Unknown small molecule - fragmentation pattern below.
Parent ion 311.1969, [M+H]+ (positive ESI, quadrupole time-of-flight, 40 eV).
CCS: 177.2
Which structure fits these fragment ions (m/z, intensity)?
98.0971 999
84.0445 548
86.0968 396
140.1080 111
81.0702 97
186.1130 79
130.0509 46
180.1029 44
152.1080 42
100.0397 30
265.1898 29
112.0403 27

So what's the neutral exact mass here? 310.1893
Which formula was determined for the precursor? C16H27N2O4+
Label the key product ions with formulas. 98.0971 C6H12N+, 86.0968 C5H12N+, 84.0445 C4H6NO+
Give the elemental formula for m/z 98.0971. C6H12N+
Best-fit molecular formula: C16H26N2O4
Propose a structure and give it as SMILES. CC(C)CN1CC(C(=O)NC2(C(=O)O)CCCCC2)CC1=O
